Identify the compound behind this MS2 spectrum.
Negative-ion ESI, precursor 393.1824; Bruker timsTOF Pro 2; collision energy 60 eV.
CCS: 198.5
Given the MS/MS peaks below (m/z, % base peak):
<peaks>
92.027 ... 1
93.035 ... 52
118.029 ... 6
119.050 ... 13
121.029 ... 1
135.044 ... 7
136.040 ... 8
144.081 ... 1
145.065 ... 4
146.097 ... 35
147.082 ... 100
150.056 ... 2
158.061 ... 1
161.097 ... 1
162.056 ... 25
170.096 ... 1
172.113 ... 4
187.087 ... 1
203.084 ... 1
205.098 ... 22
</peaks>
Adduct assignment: [M-H]-
Molecular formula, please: C23H26N2O4
Top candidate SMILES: O=C(COc1ccc2c(c1)CCCC2)N1CCN(C(=O)c2ccccc2O)CC1
Compound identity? 1-[4-(2-hydroxybenzoyl)piperazin-1-yl]-2-(5,6,7,8-tetrahydronaphthalen-2-yloxy)ethan-1-one
